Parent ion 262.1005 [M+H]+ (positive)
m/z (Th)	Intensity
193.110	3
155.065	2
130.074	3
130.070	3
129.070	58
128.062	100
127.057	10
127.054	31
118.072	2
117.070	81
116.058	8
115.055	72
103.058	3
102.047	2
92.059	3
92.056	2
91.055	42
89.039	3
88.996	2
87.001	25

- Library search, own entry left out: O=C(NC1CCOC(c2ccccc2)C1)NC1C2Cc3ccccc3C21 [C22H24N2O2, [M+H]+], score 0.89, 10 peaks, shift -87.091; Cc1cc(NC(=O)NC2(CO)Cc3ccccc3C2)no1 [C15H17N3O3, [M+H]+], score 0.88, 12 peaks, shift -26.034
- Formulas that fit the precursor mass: C13H15N3OS (-1.4 ppm), C10H13F2N3O3 (+2.8 ppm), C8H10F3N7 (-6.7 ppm), C10H16ClF4N (+9.5 ppm); 21 CHNOPSFCl formulas within 10 ppm
- State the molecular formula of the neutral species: C13H15N3OS
- Give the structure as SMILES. OCC1(NCc2nncs2)Cc2ccccc2C1
- Can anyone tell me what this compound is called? (2-{[(1,3,4-thiadiazol-2-yl)methyl]amino}-2,3-dihydro-1H-inden-2-yl)methanol
- Instrument: Bruker timsTOF Pro 2
- Energy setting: 60 eV
- Collision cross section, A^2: 157.8
